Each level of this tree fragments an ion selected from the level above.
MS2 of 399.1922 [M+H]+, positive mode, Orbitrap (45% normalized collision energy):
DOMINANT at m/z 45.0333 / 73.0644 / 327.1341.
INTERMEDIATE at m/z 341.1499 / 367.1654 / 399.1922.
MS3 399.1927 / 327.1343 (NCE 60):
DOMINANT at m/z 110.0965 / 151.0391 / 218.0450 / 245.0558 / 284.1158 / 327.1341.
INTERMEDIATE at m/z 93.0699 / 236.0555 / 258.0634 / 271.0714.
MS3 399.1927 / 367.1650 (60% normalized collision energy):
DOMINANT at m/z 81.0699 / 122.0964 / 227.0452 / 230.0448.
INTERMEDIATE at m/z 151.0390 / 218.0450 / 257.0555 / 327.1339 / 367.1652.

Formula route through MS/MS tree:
C22H27N2O5+, minus C4H8O gives C18H19N2O4+
C22H27N2O5+, minus CH4O gives C21H23N2O4+
Molecular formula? C22H26N2O5. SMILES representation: COCCCn1c(C2CCCCC2)nc2oc3cc(OC)ccc3c(=O)c2c1=O.
